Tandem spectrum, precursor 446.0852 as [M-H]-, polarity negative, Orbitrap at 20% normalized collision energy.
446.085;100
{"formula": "C20H21N3O5S2"}
